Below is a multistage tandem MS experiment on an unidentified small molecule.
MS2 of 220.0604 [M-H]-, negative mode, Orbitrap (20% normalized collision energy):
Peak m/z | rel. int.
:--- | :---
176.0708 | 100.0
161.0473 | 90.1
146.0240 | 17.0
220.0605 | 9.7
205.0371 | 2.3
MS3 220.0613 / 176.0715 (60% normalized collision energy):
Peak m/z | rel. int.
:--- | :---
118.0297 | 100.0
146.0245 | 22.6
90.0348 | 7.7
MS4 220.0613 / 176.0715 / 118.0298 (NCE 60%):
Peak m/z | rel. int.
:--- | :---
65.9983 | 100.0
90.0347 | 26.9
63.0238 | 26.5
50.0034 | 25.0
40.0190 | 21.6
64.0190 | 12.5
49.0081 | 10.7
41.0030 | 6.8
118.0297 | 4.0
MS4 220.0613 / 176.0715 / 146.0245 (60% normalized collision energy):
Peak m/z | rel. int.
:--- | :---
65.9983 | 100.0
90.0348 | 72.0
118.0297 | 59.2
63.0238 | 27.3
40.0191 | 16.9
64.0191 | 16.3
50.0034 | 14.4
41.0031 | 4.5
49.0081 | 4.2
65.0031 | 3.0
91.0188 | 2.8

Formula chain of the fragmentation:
C11H10NO4-, minus CO2 gives C10H10NO2-, minus C3H6O gives C7H4NO-
C11H10NO4-, minus CO2 gives C10H10NO2-, minus C2H6 gives C8H4NO2-
{"formula": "C11H11NO4", "smiles": "OC(=O)c1cc2cc(OC)c(OC)cc2[nH]1", "name": "5,6-dimethoxy-1H-indole-2-carboxylic acid"}
